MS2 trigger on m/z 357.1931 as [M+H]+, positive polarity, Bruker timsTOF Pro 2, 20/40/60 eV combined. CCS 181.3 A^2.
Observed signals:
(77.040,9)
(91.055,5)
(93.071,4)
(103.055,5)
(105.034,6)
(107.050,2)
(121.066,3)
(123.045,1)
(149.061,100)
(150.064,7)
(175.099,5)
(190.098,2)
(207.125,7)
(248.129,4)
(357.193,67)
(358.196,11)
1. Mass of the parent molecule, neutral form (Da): 356.1848
2. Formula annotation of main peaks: 248.129 C14H18NO3+; 207.125 C10H15N4O+; 175.099 C9H11N4+; 149.061 C9H9O2+; 105.034 C7H5O+; 103.055 C8H7+; 91.055 C7H7+; 77.040 C6H5+
3. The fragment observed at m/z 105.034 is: C7H5O+
4. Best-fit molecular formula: C19H24N4O3
5. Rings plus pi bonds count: 10
6. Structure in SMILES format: COC1CC(c2nc(C3CC3)n[nH]2)N(Cc2cccc3c2OCCO3)C1
